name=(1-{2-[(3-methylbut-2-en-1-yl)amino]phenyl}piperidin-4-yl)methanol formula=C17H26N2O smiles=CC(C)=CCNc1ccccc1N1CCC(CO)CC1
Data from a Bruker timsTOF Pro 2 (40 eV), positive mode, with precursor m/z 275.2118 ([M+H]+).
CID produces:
# above 30% of base peak
108.069 [C6H8N2+] 119.061 [C7H7N2+] 121.077 [C7H9N2+] 130.066 [C9H8N+] 147.092 [C9H11N2+] 175.123 [C11H15N2+] 205.134 [C12H17N2O+] 206.141 [C12H18N2O+] 207.149 [C12H19N2O+]
# 5-30%
81.071 [C6H9+] 94.066 [C6H8N+] 97.066 [C6H9O+] 107.061 [C6H7N2+] 114.092 [C6H12NO+] 133.077 [C8H9N2+] 145.077 [C9H9N2+] 158.097 [C11H12N+] 189.139 [C12H17N2+]
